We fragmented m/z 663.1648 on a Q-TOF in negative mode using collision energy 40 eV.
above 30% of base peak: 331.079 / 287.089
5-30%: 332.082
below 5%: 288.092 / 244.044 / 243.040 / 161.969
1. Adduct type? [2M-H]-
2. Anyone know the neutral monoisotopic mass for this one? 332.0864
3. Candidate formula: C13H20N2O4S2
4. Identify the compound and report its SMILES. CN(CC(=O)O)C1CCCN(S(=O)(=O)c2cccs2)CC1
5. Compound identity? 2-{methyl[1-(thiophene-2-sulfonyl)azepan-4-yl]amino}acetic acid
